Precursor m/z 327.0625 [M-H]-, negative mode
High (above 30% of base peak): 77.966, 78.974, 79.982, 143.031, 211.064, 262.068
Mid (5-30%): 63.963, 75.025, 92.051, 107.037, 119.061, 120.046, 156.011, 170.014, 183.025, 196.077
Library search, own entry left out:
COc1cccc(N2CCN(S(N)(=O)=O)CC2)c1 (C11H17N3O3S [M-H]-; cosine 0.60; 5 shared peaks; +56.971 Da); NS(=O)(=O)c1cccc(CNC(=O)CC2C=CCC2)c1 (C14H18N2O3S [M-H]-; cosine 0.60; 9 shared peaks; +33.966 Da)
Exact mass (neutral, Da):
328.0693
Which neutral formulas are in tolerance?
C12H8F4N6O (+0.6 ppm), C14H14F2N2O3S (+1.4 ppm), C10H14F2N2O8 (-6.2 ppm); 92 CHNOPSFCl formulas within 10 ppm
Empirical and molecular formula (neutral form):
C14H14F2N2O3S
What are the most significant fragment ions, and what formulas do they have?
143.031 C7H5F2O-, 78.974 HNO2S-, 77.966 NO2S-
Elucidated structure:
O=S(N)(=O)c1ccc(NCc2ccc(OC(F)F)cc2)cc1
Instrument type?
Bruker timsTOF Pro 2
CE:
60 eV
Collision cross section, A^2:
177.5
